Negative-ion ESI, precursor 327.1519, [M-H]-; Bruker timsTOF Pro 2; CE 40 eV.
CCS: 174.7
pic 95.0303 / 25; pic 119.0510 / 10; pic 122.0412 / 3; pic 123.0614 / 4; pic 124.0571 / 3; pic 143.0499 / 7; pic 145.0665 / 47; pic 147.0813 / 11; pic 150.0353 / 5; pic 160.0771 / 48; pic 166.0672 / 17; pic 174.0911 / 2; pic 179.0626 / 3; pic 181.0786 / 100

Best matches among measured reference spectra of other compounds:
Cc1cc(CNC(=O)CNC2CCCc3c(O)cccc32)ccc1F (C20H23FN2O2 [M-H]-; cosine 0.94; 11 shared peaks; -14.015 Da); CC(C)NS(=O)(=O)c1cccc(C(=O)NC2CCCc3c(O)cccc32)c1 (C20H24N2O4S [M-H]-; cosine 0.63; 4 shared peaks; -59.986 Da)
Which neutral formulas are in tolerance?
C21H25ClO (-0.7 ppm), C19H21FN2O2 (+1.4 ppm), C13H23F3N2O4 (-5.5 ppm), C9H25N6O5P (-9.8 ppm); 41 CHNOPSFCl formulas within 10 ppm
What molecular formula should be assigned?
C19H21FN2O2
Functional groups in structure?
amide; phenol; secondary amine; benzene ring; aryl fluoride
Can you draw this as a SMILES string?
O=C(CNC1CCCc2c(O)cccc21)NCc1ccc(F)cc1
